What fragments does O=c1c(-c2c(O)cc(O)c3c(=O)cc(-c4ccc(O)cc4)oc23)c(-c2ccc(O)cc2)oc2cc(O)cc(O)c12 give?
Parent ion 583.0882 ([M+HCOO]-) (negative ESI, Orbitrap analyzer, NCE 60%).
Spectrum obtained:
63.0240 12 C5H3-
65.0033 63
83.0139 27
93.0347 18 C6H5O-
107.0140 81
117.0348 15
151.0039 100 C7H3O4-
265.0499 12
267.0291 20 C15H7O5-
309.0394 10 C17H9O6-
333.0390 6
385.0699 58 C23H13O6-
